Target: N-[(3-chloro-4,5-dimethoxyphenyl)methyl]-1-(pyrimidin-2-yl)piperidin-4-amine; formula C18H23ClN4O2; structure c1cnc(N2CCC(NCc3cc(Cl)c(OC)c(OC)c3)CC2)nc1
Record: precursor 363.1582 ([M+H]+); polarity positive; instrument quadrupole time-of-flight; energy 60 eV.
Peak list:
intense: m/z 77.0391 / 92.0261 / 107.0497 / 120.0210 / 141.0105 / 185.0368
moderate: m/z 79.0549 / 89.0392 / 105.0341 / 124.0077 / 125.0152 / 134.0713 / 135.0442 / 140.0028 / 169.0054 / 170.0127
faint: m/z 63.0233 / 112.0076 / 122.0723 / 152.0026
CCS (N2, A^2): 184.9
